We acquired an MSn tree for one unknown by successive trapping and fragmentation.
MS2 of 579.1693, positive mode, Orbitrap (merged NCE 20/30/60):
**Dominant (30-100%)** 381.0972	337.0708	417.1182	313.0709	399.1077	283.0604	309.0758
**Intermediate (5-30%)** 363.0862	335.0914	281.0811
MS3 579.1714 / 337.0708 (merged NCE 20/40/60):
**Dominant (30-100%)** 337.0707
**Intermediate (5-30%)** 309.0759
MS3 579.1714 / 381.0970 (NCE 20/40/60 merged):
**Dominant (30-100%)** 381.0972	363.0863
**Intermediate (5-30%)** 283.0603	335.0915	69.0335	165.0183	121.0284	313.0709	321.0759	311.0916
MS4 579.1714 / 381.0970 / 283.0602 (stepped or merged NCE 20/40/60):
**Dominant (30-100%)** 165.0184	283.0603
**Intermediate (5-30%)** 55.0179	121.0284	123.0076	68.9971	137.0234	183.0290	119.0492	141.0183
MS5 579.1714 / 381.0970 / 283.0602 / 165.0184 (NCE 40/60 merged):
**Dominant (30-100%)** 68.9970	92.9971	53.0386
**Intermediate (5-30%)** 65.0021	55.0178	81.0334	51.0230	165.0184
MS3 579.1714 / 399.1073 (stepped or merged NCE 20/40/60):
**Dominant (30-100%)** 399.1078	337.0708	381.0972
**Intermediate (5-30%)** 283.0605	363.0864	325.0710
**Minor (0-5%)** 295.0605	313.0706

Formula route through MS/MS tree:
C27H31O14+, minus C8H18O8 gives C19H13O6+
C27H31O14+, minus C6H14O7 gives C21H17O7+, minus C5H6O2 gives C16H11O5+
C27H31O14+, minus C6H12O6 gives C21H19O8+
How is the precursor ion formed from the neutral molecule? [M+H]+
What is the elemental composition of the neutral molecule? C27H30O14
Assign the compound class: Phenylpropanoids and polyketides > Flavonoids > Flavonoid glycosides
Which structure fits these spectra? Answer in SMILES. CC1OC(Oc2cc(O)c3c(=O)cc(-c4ccc(O)cc4)oc3c2C2OC(CO)C(O)C(O)C2O)C(O)C(O)C1O
